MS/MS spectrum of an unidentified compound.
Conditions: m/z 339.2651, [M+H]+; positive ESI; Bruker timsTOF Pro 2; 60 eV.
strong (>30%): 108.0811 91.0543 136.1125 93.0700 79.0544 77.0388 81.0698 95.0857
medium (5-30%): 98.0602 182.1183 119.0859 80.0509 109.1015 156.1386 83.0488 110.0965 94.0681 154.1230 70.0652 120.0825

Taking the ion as [M+H]+, the neutral mass is 339.2651 - 1.0073 = 338.2578 Da.
Searched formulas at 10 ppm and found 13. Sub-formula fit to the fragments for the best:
C12H34N8OS +0.6 ppm, 11%
C19H34N2O3 +2.6 ppm, 92%
C17H31FN6 -4.7 ppm, 80%
C24H34O -9.3 ppm, 52%
Fragment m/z 182.1183 (C10H16NO2+) is derivable from C19H34N2O3 only; C17H31FN6 lacks the atoms for it.
Best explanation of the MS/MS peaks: C19H34N2O3 (+2.6 ppm, RDBE 4).
Assigned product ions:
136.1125 C9H14N+, loss of C10H21NO3
108.0811 C7H10N+, loss of C12H25NO3
93.0700 C7H9+, loss of C12H26N2O3
91.0543 C7H7+, loss of C12H28N2O3
79.0544 C6H7+, loss of C13H28N2O3
So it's CC(C)C1OCCCC1CNC(=O)N1CCCC1C1CCOCC1, which fits C19H34N2O3.
